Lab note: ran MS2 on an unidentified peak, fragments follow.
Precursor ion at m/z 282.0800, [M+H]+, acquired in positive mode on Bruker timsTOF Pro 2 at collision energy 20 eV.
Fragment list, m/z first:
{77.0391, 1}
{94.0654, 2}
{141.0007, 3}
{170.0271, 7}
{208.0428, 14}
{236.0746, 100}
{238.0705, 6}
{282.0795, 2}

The [M+H]+ assignment implies a neutral mass of 282.0800 - 1.0073 = 281.0727 Da.
Elemental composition C13H15NO4S (+1.9 ppm, RDBE 7), picked from 31 formulas within 10 ppm.
Breaking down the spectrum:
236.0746 C12H14NO2S+, loss of formic acid (or H2O + CO) (CH2O2)
208.0428 C10H10NO2S+, loss of C3H6O2 (methyl acetate or propionic acid)
170.0271 C7H8NO2S+, loss of C6H8O2
Substructure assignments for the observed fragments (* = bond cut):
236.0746 *C1C2CCC(C2)N1S(=O)(=O)c1ccccc1
Correct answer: O=C(O)C1C2CCC(C2)N1S(=O)(=O)c1ccccc1 with formula C13H15NO4S
